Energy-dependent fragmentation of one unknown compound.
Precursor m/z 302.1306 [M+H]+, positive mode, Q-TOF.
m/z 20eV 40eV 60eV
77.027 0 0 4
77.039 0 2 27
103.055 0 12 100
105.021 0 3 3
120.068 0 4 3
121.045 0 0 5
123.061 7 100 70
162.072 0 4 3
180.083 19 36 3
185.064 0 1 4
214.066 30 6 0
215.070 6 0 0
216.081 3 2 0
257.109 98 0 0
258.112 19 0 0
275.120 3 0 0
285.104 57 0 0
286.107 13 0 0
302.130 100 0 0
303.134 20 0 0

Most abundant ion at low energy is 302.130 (C16H17FN3O2+); at high energy it is 103.055 (C8H7+).
Identify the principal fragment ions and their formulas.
285.104 C16H14FN2O2+; 257.109 C15H14FN2O+; 180.083 C10H11FNO+; 123.061 C8H8F+; 103.055 C8H7+; 77.039 C6H5+
Predicted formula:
C16H16FN3O2
State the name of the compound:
N5-[2-(4-fluorophenyl)ethyl]-N5-methylpyridine-2,5-dicarboxamide
Structure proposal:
CN(CCc1ccc(F)cc1)C(=O)c1ccc(C(N)=O)nc1
